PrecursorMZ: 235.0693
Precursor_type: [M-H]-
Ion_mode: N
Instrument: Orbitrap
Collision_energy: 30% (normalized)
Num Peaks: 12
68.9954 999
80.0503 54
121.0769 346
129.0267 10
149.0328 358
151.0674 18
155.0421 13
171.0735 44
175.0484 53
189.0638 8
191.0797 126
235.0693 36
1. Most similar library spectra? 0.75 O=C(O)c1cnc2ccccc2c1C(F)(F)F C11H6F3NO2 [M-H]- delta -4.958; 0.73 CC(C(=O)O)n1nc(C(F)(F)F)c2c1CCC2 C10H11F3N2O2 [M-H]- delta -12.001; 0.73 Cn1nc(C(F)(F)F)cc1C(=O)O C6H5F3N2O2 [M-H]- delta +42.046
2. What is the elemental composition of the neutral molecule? C9H11F3N2O2
3. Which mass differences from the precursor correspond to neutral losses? CO2 (carbon dioxide) to 191.0797
4. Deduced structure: CC(C)(C(=O)O)n1cc(C)c(C(F)(F)F)n1
